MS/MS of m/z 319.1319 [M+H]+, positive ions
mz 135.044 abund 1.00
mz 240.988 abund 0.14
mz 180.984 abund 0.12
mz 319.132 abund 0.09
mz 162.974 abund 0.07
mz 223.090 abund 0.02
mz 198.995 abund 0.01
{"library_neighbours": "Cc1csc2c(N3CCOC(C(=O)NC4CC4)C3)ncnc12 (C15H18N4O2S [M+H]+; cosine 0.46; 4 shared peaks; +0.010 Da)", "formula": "C21H18O3", "fragments": "135.044 C8H7O2+", "diagnostic_ions": "135.044 = methylenedioxybenzyl or methoxybenzoyl", "smiles": "c1ccc(OC)c(C(=O)Oc2ccc(-c3ccc(C)cc3)cc2)c1", "instrument": "Orbitrap ID-X", "collision_energy": "NCE 15%"}
